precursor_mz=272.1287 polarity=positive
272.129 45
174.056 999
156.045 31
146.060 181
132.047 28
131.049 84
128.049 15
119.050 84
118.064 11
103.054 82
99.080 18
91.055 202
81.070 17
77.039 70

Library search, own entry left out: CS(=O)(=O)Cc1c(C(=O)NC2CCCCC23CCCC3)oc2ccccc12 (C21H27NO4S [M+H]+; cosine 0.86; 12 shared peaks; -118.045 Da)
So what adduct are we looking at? [M+H-CH3OH]+
Exact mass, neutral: 303.1471
Which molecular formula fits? C17H21NO4
Fragment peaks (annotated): 174.056 C10H8NO2+, 156.045 C10H6NO+, 146.060 C9H8NO+, 131.049 C9H7O+, 119.050 C8H7O+, 103.054 C8H7+, 91.055 C7H7+, 77.039 C6H5+
Do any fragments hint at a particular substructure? 77.039 = phenyl
Tentative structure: COCc1c(C(=O)NC2(C)CCOCC2)oc2ccccc12
Instrument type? Bruker timsTOF Pro 2
Collision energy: 20/40/60 eV combined
Collision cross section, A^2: 163.9
